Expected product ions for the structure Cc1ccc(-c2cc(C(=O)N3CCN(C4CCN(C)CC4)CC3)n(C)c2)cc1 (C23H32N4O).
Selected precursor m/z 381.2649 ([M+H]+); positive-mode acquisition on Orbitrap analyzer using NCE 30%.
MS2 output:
70.0650 ... 6 "C4H8N+"
98.0962 ... 100 "C6H12N+"
198.0913 ... 50 "C13H12NO+"
381.2645 ... 11 "C23H33N4O+"
